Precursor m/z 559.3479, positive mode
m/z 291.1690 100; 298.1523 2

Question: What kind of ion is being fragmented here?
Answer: [2M+Na]+
Question: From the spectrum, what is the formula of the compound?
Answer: C14H24N2O3
Question: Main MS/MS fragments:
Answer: 291.1690 C14H24N2NaO3+
Question: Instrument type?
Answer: Bruker timsTOF Pro 2
Question: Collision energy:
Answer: stepped 20/40/60 eV
Question: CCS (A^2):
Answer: 234.4
